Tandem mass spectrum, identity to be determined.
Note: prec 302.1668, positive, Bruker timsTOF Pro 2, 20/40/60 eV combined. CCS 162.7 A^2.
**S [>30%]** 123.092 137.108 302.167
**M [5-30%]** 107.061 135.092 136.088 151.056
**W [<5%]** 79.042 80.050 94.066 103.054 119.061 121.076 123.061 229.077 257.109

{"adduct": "[M+H]+", "neutral_mass": "301.1590", "precursor_ion": "C17H21FN3O+", "formula": "C17H20FN3O", "rdbe": "9", "smiles": "C1COc2ccc(F)cc2C1NCc1cnccc1N(C)C"}
